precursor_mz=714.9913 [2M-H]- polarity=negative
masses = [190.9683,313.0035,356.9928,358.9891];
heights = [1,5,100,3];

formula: C11H10ClF3N2O4S
precursor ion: C22H19Cl2F6N4O8S2-
instrument: Bruker timsTOF Pro 2
collision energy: 20 eV
ccs: 236.9
